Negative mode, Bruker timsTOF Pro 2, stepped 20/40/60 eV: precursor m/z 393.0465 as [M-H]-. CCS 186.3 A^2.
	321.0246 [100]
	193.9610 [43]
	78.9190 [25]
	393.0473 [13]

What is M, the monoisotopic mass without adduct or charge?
394.0528
Molecular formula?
C17H19BrN2O4
Annotated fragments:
321.0246 C14H14BrN2O2-, 193.9610 C8H5BrN-, 78.9190 Br-
Q: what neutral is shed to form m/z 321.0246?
C3H4O2
Assigned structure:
O=C(O)CCN(C(=O)c1cc2cc(Br)ccc2[nH]1)C1CCOCC1
